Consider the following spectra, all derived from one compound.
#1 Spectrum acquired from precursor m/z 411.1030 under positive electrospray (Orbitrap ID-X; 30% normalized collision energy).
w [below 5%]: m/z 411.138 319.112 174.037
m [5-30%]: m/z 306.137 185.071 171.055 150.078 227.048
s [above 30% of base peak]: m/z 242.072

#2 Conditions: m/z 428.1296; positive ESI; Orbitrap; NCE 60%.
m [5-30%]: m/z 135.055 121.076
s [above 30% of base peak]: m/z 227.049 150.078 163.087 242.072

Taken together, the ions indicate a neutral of 410.0957 from 411.1030 as [M+H]+; 410.0958 from 428.1296 as [M+NH4]+.
- Give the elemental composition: C18H22N2O5S2
- Label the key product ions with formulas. from the [M+H]+ precursor, 242.072 C10H14N2O3S+, 227.048 C9H11N2O3S+, 150.078 C8H10N2O+
- Which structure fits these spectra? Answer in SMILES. COc1ccc(N2CCCS2(=O)=O)cc1NS(=O)(=O)c1ccc(C)cc1C
